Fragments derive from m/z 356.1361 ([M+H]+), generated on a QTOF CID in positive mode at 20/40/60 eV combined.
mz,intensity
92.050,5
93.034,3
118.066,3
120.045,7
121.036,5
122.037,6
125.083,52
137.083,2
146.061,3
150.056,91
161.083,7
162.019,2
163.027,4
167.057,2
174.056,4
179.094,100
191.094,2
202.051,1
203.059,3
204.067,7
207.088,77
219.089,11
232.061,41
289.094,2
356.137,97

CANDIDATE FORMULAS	C17H17N5O4 (+2.2 ppm), C19H24Cl2FN (+5.2 ppm), C15H27Cl2NO4 (-8.1 ppm); 69 CHNOPSFCl formulas within 10 ppm
FORMULA	C17H17N5O4
PRECURSOR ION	C17H18N5O4+
FRAGMENTS	207.088 C9H11N4O2+, 179.094 C8H11N4O+, 150.056 C8H8NO2+
SMILES	O=C(Nc1nncn1C1CC1)C1CC(=O)N(c2ccc3c(c2)OCO3)C1
